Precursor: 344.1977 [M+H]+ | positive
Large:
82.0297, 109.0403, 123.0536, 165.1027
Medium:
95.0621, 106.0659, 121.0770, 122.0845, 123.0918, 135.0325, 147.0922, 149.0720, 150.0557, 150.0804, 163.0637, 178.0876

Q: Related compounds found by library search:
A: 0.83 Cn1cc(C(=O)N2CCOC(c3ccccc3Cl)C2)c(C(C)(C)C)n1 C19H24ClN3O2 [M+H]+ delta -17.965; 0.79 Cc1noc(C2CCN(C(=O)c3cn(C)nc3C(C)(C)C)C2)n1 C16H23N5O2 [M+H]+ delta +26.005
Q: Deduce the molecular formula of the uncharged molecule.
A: C19H25N3O3
Q: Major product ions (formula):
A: 165.1027 C9H13N2O+; 163.0637 C9H9NO2+; 150.0557 C8H8NO2+; 109.0403 C5H5N2O+; 82.0297 C4H4NO+
Q: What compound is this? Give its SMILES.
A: COc1ccc2c(c1)N(C(=O)c1cn(C)nc1C(C)(C)C)CC(C)O2
Q: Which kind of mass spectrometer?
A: Bruker timsTOF Pro 2
Q: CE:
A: 60 eV
Q: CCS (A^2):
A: 184.0
